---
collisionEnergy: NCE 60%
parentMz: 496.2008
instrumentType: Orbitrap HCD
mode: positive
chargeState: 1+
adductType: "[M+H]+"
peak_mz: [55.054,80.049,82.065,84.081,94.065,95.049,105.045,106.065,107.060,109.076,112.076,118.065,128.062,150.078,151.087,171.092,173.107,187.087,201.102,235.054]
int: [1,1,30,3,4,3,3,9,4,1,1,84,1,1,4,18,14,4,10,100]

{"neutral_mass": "495.1940", "precursor_ion": "C25H30N5O4S+", "fragments": "235.054 C11H11N2O2S+, 173.107 C11H13N2+, 171.092 C11H11N2+, 118.065 C8H8N+, 82.065 C5H8N+", "formula": "C25H29N5O4S", "rdbe": "14", "groups": "amide; sulfonamide; benzene ring; piperidine; pyrazole", "smiles": "CC(=O)Nc1ccc(NC(=O)C2CCN(S(=O)(=O)c3c(C)nn(-c4ccccc4)c3C)CC2)cc1", "name": "1-[(3,5-DIMETHYL-1-PHENYL-1H-PYRAZOL-4-YL)SULFONYL]-N-(4-ACETAMIDOPHENYL)PIPERIDINE-4-CARBOXAMIDE"}
